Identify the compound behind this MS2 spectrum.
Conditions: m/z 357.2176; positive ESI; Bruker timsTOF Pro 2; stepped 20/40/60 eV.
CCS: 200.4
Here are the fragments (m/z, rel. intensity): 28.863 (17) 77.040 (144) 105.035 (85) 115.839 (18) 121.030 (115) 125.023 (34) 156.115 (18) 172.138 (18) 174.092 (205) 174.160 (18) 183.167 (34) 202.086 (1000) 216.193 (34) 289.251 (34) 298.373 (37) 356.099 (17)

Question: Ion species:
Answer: [M+H]+
Question: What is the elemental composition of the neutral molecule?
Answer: C21H28N2O3
Question: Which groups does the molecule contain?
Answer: amide, benzene ring, morpholine, pyrrolidine
Question: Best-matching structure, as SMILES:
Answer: O=C(C1CCCN1C(=O)c1ccccc1)N1CCOC2(CCCCC2)C1
